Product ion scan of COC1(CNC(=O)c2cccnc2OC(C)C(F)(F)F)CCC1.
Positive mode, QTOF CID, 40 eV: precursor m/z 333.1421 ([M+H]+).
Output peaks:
| m/z | rel. int. | ion |
|---|---|---|
| 218.0431 | 100 | C9H7F3NO2+ |
| 122.0241 | 83 | C6H4NO2+ |
| 94.0293 | 11 | C5H4NO+ |
| 198.0370 | 7 |  |
